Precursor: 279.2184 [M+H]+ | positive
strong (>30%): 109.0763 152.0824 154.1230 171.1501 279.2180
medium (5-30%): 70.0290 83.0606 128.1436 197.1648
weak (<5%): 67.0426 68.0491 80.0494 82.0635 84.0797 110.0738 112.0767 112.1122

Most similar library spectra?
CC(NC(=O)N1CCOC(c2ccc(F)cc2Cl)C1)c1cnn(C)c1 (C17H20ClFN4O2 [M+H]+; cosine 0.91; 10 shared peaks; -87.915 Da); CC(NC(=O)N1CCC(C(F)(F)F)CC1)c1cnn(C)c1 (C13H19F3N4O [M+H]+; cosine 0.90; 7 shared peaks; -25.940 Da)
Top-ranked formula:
C15H26N4O
Enter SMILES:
CC1(C)CCCN(C(=O)NC(C)c2cnn(C)c2)CC1
Proper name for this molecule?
4,4-dimethyl-N-[1-(1-methyl-1H-pyrazol-4-yl)ethyl]azepane-1-carboxamide
MS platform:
Bruker timsTOF Pro 2
Energy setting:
20/40/60 eV combined
Collision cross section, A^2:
176.2
